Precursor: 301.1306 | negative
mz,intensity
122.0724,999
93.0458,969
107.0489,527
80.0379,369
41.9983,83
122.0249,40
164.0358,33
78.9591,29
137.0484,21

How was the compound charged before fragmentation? [M-H]-
State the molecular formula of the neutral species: C15H18N4O3
Name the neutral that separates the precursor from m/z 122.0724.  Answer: C9H9NO3
Substance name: N-(3,4-DIMETHOXYPHENYL)-1H,4H,5H,6H,7H-IMIDAZO[4,5-C]PYRIDINE-5-CARBOXAMIDE
Structure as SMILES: COc1ccc(NC(=O)N2CCc3nc[nH]c3C2)cc1OC
Which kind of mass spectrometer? Orbitrap ID-X
Collision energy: NCE 60
